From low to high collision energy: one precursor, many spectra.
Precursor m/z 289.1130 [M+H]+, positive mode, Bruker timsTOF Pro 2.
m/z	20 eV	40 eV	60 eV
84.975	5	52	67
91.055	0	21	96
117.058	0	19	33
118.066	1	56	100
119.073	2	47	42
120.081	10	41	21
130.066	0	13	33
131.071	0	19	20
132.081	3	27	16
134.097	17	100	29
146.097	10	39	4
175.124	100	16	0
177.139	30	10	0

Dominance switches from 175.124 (C11H15N2+) to 118.066 (C8H8N+) across the collision energy range.
- Give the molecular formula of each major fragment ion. 177.139 C11H17N2+, 175.124 C11H15N2+, 146.097 C10H12N+, 134.097 C9H12N+, 132.081 C9H10N+, 131.071 C9H9N+, 130.066 C9H8N+, 120.081 C8H10N+
- Neutral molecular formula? C14H16N4OS
- SMILES: Cc1ccccc1N1CCN(C(=O)c2cnns2)CC1
